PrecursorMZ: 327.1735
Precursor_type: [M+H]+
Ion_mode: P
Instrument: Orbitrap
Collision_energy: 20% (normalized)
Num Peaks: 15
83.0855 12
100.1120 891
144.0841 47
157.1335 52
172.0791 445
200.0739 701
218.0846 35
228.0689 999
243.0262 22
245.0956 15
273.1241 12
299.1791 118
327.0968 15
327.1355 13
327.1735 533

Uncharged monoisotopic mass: 326.1664
Formulas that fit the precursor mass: C16H26N2O3S (-0.6 ppm), C14H28FO5P (+1.2 ppm), C24H22O (-2.6 ppm); 21 CHNOPSFCl formulas within 5 ppm
MolecularFormula: C16H26N2O3S
What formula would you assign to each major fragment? 228.0689 C10H14NO3S+, 200.0739 C9H14NO2S+, 100.1120 C6H14N+
Which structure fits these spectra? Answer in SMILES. CCC1SC(CC)C(=O)N(CC(=O)NC2CCCCC2)C1=O
